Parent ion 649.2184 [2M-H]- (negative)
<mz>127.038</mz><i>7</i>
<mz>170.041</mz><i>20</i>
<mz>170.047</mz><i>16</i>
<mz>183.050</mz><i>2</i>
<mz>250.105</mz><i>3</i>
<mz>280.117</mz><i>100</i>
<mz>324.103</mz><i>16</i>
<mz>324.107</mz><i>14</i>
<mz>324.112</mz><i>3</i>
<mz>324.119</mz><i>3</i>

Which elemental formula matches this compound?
C16H17F2NO4
Best-matching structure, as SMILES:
O=C(c1ccc(C(F)F)cc1)N1CC2COCCC2(C(=O)O)C1
Instrument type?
Bruker timsTOF Pro 2
CE:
60 eV
Collision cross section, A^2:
240.9
